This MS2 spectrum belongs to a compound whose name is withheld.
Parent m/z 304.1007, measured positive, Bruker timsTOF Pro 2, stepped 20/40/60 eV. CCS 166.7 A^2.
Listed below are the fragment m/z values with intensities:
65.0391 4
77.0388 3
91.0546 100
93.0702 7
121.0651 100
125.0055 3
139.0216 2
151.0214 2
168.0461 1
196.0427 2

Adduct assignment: [M+H]+. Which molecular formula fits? C16H17NO3S. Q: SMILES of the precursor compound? O=C(CSc1ccc(O)cc1)NCc1ccccc1OC.
